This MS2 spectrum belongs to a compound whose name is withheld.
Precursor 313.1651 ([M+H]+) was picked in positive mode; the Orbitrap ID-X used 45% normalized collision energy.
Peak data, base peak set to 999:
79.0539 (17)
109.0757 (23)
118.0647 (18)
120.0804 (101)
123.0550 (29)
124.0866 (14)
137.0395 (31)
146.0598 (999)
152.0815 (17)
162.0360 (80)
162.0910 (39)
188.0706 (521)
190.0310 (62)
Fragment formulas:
188.0706 C11H10NO2+; 162.0910 C10H12NO+; 146.0598 C9H8NO+; 120.0804 C8H10N+
What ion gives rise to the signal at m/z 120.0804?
C8H10N+
What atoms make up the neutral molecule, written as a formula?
C17H20N4O2
What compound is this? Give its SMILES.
CCc1nn(C)cc1NC(=O)c1ccc2c(c1)CCN2C(C)=O
